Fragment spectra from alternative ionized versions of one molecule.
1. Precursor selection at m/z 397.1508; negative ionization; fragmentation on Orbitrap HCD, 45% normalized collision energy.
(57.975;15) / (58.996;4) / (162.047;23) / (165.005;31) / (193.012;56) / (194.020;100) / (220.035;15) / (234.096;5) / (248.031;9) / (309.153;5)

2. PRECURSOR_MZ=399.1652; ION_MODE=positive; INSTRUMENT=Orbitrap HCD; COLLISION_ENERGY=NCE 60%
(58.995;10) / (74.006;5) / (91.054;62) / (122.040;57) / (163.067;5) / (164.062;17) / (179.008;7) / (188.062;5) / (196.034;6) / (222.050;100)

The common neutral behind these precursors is 398.1581 from 397.1508 as [M-H]-, 398.1579 from 399.1652 as [M+H]+.
FORMULA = C21H23FN4OS
FRAGMENTS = from the [M-H]- precursor, 248.031 C11H7FN3OS-, 234.096 C13H16NOS-, 220.035 C10H7FN3S-, 194.020 C8H5FN3S-, 162.047 C8H5FN3-
SMILES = CC(CCc1ccccc1)NC(=O)C(C)Sc1n[nH]c(-c2ccccc2F)n1
